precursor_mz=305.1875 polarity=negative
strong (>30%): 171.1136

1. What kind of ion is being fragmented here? [M-H]-
2. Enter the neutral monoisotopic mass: 306.1943
3. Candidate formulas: C10H26N8OS (-0.8 ppm), C17H26N2O3 (+1.4 ppm), C15H28F2N2S (+2.1 ppm), C12H27ClN6O (+4.2 ppm); 14 CHNOPSFCl formulas within 10 ppm
4. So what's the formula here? C17H26N2O3
5. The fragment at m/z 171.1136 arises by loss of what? C9H10O
6. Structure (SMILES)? COC1CCCCC1NC(=O)NC(CO)Cc1ccccc1
7. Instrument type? Bruker timsTOF Pro 2
8. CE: 20 eV
9. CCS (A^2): 178.1
